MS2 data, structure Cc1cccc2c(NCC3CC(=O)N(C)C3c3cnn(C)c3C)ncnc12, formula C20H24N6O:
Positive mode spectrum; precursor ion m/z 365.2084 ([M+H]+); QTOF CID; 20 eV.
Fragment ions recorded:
	365.2095 100
	206.1293 41
	172.0874 38
	194.1292 22
	110.0604 21
	160.0872 8
	269.1393 5
	334.1686 3
Ion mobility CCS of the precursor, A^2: 189.4
